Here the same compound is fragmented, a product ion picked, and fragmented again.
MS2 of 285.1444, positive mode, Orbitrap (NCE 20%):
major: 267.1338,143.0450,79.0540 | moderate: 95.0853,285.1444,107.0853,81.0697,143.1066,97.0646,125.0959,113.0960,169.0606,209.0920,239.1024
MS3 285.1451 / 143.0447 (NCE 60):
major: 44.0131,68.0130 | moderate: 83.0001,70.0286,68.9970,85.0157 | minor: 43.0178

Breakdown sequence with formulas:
C13H21N2O5+, minus C8H14O2 gives C5H7N2O3+
Precursor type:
[M+H]+
Determine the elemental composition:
C13H20N2O5
Candidate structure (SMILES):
COc1cc(C(=O)NC(CCO)C2CCOCC2)on1
